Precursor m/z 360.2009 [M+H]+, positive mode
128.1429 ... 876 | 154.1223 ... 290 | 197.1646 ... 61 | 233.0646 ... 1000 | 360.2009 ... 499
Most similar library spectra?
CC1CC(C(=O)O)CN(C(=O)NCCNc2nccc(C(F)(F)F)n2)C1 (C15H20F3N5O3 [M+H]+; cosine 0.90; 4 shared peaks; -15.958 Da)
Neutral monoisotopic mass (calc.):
359.1933
Which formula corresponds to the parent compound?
C16H24F3N5O
Fragment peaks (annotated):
233.0646 C8H8F3N4O+, 154.1223 C9H16NO+, 128.1429 C8H18N+
What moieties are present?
urea, pyrimidine, trifluoromethyl
Molecular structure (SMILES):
CC1(C)CCCN(C(=O)NCCNc2nccc(C(F)(F)F)n2)CC1
Name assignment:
4,4-dimethyl-N-(2-{[4-(trifluoromethyl)pyrimidin-2-yl]amino}ethyl)azepane-1-carboxamide
MS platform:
Orbitrap ID-X
Which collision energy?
NCE 20%
